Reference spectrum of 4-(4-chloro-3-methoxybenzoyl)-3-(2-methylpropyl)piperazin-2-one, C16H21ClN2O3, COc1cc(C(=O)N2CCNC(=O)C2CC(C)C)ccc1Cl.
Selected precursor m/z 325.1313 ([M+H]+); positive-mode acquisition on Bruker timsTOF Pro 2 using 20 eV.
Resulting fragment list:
Ion m/z   intensity Annotation
-----------------------------
169.005   14        C8H6ClO2+
212.048   100       C10H11ClNO2+
297.137   74        C15H22ClN2O2+
325.131   17        C16H22ClN2O3+
Collision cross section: 180.4
